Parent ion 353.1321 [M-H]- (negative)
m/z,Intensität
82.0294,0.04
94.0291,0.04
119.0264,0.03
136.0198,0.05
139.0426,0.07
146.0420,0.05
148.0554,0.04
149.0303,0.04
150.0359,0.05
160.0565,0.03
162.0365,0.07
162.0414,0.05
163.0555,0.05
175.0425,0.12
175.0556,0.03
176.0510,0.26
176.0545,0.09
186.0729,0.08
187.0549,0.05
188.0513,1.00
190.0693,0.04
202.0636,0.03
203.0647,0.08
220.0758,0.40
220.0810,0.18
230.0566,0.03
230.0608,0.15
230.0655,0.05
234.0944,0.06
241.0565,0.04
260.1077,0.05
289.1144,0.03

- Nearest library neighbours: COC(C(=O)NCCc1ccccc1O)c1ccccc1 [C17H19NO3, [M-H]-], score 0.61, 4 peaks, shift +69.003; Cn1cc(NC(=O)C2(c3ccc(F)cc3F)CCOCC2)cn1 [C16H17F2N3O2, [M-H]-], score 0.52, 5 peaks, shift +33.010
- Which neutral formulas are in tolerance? C17H20F2N2O4 (+0.7 ppm), C22H23ClO2 (+2.0 ppm), C15H25F2O5P (-3.9 ppm), C10H23N6O6P (-6.5 ppm), C25H19FO (-7.4 ppm); 76 CHNOPSFCl formulas within 10 ppm
- So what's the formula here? C17H20F2N2O4
- Which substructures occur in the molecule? amide; alcohol; benzene ring; pyrrolidine; aryl fluoride
- Give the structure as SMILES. NC(=O)C1(O)CCN(C(=O)C2(c3ccc(F)cc3F)CCOCC2)C1
- MS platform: Bruker timsTOF Pro 2
- Energy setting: 60 eV
- CCS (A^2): 176.2
